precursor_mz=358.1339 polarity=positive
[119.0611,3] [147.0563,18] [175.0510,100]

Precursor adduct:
[M+H]+
Candidate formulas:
C17H16F5N3 (+0.5 ppm), C17H19N5O2S (+1.9 ppm), C13H24FNO7S (+2.4 ppm), C20H21FNO2P (-7.8 ppm), C16H24Cl2F3N (+7.9 ppm); 77 CHNOPSFCl formulas within 10 ppm
What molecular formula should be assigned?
C17H19N5O2S
Precursor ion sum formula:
C17H20N5O2S+
Peak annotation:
175.0510 C9H7N2O2+; 147.0563 C8H7N2O+
Please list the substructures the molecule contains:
amide, benzene ring, imidazole, thiazole
Which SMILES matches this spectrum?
[nH]1c(=O)n(C)c2ccc(C(=O)N3CCCN(c4nccs4)CC3)cc12
MS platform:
Bruker timsTOF Pro 2
Energy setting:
40 eV
CCS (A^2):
183.2
